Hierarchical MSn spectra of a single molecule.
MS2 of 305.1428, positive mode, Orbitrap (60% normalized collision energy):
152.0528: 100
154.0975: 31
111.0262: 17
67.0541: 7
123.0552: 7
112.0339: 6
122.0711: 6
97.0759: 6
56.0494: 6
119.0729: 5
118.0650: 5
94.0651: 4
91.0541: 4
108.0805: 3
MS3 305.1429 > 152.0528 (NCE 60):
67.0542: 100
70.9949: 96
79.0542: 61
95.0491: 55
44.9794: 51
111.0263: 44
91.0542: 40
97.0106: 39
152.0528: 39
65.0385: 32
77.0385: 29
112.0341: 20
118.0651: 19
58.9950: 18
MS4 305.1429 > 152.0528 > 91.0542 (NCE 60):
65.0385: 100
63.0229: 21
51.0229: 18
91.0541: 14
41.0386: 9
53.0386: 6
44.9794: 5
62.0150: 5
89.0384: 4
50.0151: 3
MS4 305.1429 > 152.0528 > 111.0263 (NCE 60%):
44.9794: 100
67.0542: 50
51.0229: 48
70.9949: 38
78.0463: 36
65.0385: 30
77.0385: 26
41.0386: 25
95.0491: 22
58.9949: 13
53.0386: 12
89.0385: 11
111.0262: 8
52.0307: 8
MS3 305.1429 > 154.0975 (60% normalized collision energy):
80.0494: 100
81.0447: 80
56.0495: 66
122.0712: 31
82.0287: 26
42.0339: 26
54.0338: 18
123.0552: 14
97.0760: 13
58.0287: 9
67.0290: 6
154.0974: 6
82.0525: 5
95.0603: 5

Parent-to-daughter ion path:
C15H21N4OS+ -(C7H11N3O)-> C8H10NS+ -(CH3NS)-> C7H7+
C15H21N4OS+ -(C7H11N3O)-> C8H10NS+ -(C2H3N)-> C6H7S+
C15H21N4OS+ -(C8H9NS)-> C7H12N3O+
Question: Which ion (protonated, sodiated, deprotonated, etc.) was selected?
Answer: [M+H]+
Question: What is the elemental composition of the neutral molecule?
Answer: C15H20N4OS
Question: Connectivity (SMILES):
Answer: COc1nc(C)cc(N(C)Cc2nc3c(s2)CCCC3)n1
